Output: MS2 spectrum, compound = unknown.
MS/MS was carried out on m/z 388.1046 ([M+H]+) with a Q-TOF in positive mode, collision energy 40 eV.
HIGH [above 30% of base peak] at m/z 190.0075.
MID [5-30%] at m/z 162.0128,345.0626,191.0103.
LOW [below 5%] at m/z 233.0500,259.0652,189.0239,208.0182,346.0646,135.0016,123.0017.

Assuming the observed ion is [M+H]+, M is 388.1046 - 1.0073 = 387.0973 Da.
10 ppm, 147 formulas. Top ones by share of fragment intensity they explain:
C12H15ClFN9O3 +0.7 ppm, 99%
C15H16F3N5O2S -0.9 ppm, 99%
C18H15F2N5OS +2.0 ppm, 99%
The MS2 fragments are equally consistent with C18H15F2N5OS and with C12H15ClFN9O3; C18H15F2N5OS is the formula (+2.0 ppm, RDBE 13).
Observed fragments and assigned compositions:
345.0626 C16H11F2N4OS+, loss of C2H5N
259.0652 C12H11N4OS+, loss of C6H5F2N
233.0500 C10H9N4OS+, loss of C8H7F2N
190.0075 C8H4N3OS+, loss of C10H12F2N2
Interpreted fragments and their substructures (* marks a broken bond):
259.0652 *CCN(CC*)C(=O)c1csc(-c2cnccn2)n1
190.0075 *C(=O)c1csc(-c2cnccn2)n1
Structure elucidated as C1CN(C(=O)c2csc(-c3cnccn3)n2)CCN1c1cc(F)ccc1F; its formula is C18H15F2N5OS.
